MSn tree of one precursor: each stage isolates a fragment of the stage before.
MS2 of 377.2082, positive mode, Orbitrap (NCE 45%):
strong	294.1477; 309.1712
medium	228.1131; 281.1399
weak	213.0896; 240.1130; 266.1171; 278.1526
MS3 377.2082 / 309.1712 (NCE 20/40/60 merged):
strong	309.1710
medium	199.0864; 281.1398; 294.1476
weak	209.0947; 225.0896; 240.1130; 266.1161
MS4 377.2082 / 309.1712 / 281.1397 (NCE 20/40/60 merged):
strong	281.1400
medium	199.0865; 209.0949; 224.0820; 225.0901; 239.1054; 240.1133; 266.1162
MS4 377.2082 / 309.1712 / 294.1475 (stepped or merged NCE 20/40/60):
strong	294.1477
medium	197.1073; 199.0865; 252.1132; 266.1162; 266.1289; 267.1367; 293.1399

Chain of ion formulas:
C21H25N6O+, minus C3H4N2 gives C18H21N4O+, minus C2H4 gives C16H17N4O+
C21H25N6O+, minus C3H4N2 gives C18H21N4O+, minus CH3 gives C17H18N4O+
ADDUCT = [M+H]+
FORMULA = C21H24N6O
SMILES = COc1ccccc1-c1c(C)nn2c(NCCCn3ccnc3)cc(C)nc12
